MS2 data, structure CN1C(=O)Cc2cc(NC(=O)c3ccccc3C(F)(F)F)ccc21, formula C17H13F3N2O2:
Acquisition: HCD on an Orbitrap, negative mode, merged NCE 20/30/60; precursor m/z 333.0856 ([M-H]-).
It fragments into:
Big peaks: 187.050 [C10H7N2O2-], 333.085 [C17H12F3N2O2-], 145.027 [C7H4F3-]. Mid-size peaks: 293.072 [C17H10FN2O2-], 172.028 [C9H4N2O2-], 161.071 [C9H9N2O-], 41.998 [CNO-], 313.078 [C17H11F2N2O2-]. Small peaks: 189.017, 157.041 [C9H5N2O-], 278.050 [C16H7FN2O2-].
